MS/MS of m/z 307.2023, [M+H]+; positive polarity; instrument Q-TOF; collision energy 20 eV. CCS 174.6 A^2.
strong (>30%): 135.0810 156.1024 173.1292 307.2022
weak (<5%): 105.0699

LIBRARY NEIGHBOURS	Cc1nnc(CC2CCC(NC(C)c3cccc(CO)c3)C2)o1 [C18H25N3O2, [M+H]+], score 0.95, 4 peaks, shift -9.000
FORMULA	C17H26N2O3
FRAGMENTS	173.1292 C8H17N2O2+; 156.1024 C8H14NO2+; 135.0810 C9H11O+
SMILES	COc1cccc(C(C)NCC2CCC(C(=O)N(C)C)O2)c1
